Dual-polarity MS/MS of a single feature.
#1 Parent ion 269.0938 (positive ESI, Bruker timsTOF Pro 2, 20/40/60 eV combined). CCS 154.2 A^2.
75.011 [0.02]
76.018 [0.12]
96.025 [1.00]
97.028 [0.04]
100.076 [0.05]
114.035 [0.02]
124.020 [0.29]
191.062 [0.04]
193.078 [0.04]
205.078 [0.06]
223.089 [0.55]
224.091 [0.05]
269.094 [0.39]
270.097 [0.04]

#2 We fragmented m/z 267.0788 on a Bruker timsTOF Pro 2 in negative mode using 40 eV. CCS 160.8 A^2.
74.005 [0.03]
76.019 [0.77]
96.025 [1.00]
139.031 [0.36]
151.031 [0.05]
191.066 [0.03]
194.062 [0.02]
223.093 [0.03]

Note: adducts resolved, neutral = 268.0865 from 269.0938 as [M+H]+; 268.0861 from 267.0788 as [M-H]-.
Question: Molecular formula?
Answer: C12H13FN2O4
Question: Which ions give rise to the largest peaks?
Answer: from the [M+H]+ precursor, 223.089 C11H12FN2O2+, 205.078 C11H10FN2O+, 124.020 C6H3FNO+, 96.025 C5H3FN+, 76.018 C5H2N+
Question: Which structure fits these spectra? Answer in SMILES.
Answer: COC1(C(=O)O)CCN(C(=O)c2ccc(F)cn2)C1
